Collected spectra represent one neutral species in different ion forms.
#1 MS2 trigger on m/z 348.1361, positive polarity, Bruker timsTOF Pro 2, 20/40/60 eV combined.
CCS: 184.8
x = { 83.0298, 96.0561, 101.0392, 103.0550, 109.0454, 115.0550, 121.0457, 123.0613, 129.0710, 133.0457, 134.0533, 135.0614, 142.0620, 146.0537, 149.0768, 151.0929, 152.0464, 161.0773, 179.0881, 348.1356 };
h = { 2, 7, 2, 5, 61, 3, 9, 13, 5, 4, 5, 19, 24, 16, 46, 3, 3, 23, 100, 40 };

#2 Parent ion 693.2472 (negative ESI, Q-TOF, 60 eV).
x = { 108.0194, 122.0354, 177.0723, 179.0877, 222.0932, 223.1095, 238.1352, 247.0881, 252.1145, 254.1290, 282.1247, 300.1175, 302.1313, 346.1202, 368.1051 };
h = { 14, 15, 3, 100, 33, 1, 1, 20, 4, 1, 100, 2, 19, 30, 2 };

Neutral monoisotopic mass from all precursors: 347.1288 from 348.1361 as [M+H]+; 347.1272 from 693.2472 as [2M-H]-.
formula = C17H18FN3O4
fragments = from the [2M-H]- precursor, 302.1313 C16H17FN3O2-; 282.1247 C16H16N3O2-; 222.0932 C12H13FNO2-; 179.0877 C11H12FO-; 122.0354 C5H4N3O-
smiles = C(=O)(Nc1ccn(CC(=O)O)n1)C1(c2cccc(F)c2)CCOCC1
